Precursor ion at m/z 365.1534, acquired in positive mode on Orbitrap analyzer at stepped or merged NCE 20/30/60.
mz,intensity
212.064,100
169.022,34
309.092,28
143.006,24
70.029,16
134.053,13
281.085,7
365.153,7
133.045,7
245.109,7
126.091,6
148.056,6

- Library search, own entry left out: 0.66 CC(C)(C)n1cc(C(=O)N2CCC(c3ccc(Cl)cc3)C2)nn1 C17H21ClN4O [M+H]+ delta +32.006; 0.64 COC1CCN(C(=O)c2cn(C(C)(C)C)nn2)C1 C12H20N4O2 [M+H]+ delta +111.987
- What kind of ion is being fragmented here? [M+H]+
- Determine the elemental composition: C18H22ClFN4O
- Can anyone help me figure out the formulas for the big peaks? 309.092 C14H15ClFN4O+, 212.064 C11H12ClFN+, 169.022 C9H7ClF+
- Which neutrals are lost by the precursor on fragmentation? C4H8 (butene) to 309.092
- What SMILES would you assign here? c1(C(=O)N2CCCC2Cc2c(F)cccc2Cl)cn(C(C)(C)C)nn1
